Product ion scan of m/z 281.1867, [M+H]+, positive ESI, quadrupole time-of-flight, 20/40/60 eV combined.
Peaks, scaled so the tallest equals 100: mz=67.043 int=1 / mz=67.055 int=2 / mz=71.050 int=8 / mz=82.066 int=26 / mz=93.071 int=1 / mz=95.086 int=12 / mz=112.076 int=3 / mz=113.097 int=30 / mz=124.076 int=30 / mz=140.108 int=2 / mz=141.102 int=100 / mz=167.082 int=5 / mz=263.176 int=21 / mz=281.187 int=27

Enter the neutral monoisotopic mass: 280.1787
What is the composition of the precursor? C15H25N2O3+
Fragment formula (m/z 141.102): C7H13N2O+
Mass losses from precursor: H2O (water) to 263.176
Molecular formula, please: C15H24N2O3
Rings/DBs: 5
What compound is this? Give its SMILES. CCC1OCCCC1C(=O)NCCc1c(C)noc1C
